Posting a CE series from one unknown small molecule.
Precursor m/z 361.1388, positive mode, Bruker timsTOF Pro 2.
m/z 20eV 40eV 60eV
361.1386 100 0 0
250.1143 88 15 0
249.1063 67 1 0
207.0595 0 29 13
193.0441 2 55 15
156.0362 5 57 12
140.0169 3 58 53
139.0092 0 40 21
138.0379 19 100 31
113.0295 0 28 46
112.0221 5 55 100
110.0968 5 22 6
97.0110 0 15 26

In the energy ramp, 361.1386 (C19H22FN2O2S+) starts as the base peak and 112.0221 (C5H6NS+) ends as it.
What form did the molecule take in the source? [M+H]+
Deduce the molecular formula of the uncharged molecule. C19H21FN2O2S
SMILES: Cc1nc(COc2ccc(F)cc2)sc1C(=O)NCC1(C2CC2)CC1
